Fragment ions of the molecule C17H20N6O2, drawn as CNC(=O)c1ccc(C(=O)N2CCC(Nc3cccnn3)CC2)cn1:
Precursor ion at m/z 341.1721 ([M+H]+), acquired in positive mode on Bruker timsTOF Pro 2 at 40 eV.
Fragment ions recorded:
80.050	3	C5H6N+
96.056	8	C4H6N3+
106.029	8	C6H4NO+
108.045	7	C6H6NO+
135.056	11	C7H7N2O+
163.051	100	C8H7N2O2+
246.125	3	C13H16N3O2+
